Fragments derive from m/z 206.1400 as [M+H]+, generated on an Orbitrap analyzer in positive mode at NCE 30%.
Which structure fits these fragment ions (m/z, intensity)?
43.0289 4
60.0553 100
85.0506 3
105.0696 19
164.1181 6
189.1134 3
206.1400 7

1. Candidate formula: C10H15N5
2. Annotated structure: NC(N)=NC(N)=NCCc1ccccc1
3. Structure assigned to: Phenformin
